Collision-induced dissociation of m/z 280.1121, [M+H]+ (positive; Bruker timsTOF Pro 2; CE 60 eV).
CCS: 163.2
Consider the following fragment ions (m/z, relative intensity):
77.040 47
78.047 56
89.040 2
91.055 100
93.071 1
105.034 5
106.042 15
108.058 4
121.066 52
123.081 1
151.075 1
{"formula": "C13H17N3O2S", "smiles": "CCc1nnc(NCc2cc(OC)ccc2OC)s1"}
